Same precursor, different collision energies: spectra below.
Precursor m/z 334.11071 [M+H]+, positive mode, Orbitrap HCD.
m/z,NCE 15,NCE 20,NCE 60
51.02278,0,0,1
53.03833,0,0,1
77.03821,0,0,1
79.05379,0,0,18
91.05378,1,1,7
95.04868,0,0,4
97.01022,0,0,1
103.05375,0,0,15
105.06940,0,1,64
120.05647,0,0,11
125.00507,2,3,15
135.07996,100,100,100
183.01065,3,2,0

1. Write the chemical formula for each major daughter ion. 135.07996 C9H11O+; 125.00507 C6H5OS+; 120.05647 C8H8O+; 105.06940 C8H9+; 103.05375 C8H7+; 79.05379 C6H7+
2. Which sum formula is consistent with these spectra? C17H19NO4S
3. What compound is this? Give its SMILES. COc1ccc(C(C)NC(=O)COC(=O)c2sccc2C)cc1
